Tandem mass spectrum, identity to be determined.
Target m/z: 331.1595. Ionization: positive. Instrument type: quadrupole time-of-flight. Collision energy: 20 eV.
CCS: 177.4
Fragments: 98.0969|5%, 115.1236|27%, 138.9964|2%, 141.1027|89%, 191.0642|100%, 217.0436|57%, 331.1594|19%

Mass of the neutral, [M+H]+ basis: 331.1595 - 1.0073 = 330.1522 Da
Of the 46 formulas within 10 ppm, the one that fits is C17H22N4OS (+2.4 ppm, RDBE 9).
Fragments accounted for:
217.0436 C11H9N2OS+, loss of C6H14N2
191.0642 C10H11N2S+, loss of C7H12N2O
141.1027 C7H13N2O+, loss of C10H10N2S
115.1236 C6H15N2+, loss of C11H8N2OS
98.0969 C6H12N+, loss of C11H11N3OS
Observed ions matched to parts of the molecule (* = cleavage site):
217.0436 *C(=O)Nc1nc(Cc2ccccc2)cs1
191.0642 *Nc1nc(Cc2ccccc2)cs1
141.1027 *C(=O)NC1CCN(C)CC1
115.1236 *NC1CCN(C)CC1
Our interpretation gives 3-(4-benzyl-1,3-thiazol-2-yl)-1-(1-methylpiperidin-4-yl)urea (C17H22N4OS): CN1CCC(NC(=O)Nc2nc(Cc3ccccc3)cs2)CC1
